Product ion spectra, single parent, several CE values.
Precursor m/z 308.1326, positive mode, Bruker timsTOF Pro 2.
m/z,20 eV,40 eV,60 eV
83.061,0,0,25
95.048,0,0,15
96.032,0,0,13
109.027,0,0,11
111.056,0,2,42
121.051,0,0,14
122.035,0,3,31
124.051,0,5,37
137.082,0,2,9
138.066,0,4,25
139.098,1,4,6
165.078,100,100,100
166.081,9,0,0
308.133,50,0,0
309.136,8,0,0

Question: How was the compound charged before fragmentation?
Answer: [M+H]+
Question: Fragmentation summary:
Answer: 165.078 C7H9N4O+, 124.051 C5H6N3O+, 122.035 C5H4N3O+, 121.051 C5H5N4+
Question: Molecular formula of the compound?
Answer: C14H15F2N5O
Question: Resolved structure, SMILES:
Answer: CN(C)c1ncncc1NC(=O)NCc1cc(F)ccc1F
